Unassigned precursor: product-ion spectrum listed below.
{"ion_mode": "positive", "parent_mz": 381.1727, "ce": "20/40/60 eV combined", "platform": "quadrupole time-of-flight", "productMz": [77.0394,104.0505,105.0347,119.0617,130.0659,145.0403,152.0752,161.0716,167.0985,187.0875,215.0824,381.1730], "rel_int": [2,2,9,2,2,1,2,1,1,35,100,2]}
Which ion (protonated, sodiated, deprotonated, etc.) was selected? [M+H]+. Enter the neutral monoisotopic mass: 380.1649. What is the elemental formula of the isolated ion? C21H22FN4O2+. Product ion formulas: 215.0824 C12H11N2O2+. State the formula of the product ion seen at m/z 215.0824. C12H11N2O2+. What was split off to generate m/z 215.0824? C9H11FN2. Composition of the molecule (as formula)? C21H21FN4O2. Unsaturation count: 13. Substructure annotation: amide, aniline nitrogen, benzene ring, aryl fluoride. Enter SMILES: C(CCC(=O)N1CCN(C)c2ccc(F)cc21)c1nnc(-c2ccccc2)o1.
